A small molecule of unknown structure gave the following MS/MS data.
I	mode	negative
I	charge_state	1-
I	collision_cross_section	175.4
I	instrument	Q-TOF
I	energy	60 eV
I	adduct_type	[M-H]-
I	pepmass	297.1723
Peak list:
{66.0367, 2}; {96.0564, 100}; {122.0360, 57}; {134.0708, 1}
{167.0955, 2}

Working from [M-H]-: M = 297.1723 + 1.0073 = 298.1796 Da.
The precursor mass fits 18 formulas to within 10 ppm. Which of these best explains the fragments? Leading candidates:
C17H22N4O +0.7 ppm, 100%
C14H23FN4O2 -3.1 ppm, 100%
C12H28FN2O3P -8.7 ppm, 100%
Equal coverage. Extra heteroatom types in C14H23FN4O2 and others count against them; C17H22N4O stands (+0.7 ppm, RDBE 9).
Diagnostic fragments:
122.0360 C5H4N3O-, loss of C12H17N
96.0564 C4H6N3-, loss of C13H15NO
Everything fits N-[4-methyl-1-(1,2,3,4-tetrahydronaphthalen-1-yl)-1H-pyrazol-5-yl]-2-(methylamino)acetamide, C17H22N4O, SMILES CNCC(=O)Nc1c(C)cnn1C1CCCc2ccccc21.
